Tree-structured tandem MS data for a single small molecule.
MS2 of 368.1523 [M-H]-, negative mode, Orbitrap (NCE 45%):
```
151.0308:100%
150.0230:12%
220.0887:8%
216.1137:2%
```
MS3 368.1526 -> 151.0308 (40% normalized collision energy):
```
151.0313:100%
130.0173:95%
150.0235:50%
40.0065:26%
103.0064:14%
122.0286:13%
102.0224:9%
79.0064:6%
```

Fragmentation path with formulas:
C19H19FN5O2- -(C12H15N3O)-> C7H4FN2O-
State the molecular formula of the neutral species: C19H20FN5O2. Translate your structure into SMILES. O=C(c1n[nH]c2c1CCCC2)N1CCC(Nc2nc3c(F)cccc3o2)C1.
